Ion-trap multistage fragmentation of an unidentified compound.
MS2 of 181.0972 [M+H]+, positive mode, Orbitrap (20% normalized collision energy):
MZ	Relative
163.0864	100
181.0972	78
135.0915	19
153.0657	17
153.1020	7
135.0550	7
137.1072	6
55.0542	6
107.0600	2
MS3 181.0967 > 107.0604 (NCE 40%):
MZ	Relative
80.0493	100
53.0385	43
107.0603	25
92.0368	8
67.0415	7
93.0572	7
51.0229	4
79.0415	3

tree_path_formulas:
C9H13N2O2+ -(C3H6O2)-> C6H7N2+
FORMULA: C9H12N2O2
NAME: 3-cyclopropyl-1-ethyl-1H-pyrazole-4-carboxylic acid
SMILES: CCn1cc(C(=O)O)c(C2CC2)n1
